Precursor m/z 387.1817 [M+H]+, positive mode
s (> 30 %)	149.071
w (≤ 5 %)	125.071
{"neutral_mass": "386.1754", "formula": "C20H23FN4O3", "smiles": "O=C(COc1ccccc1F)N1CCN(C(=O)c2cnn3c2CCCC3)CC1", "instrument": "Orbitrap ID-X", "collision_energy": "30% (normalized)"}
